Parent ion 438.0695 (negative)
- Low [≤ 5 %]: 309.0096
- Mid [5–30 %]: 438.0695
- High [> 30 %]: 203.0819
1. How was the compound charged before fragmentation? [M-H]-
2. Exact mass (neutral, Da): 439.0757
3. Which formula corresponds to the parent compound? C22H18ClN3O3S
4. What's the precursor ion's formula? C22H17ClN3O3S-
5. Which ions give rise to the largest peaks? 203.0819 C11H11N2O2-
6. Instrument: Orbitrap ID-X
7. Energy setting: 20% (normalized)
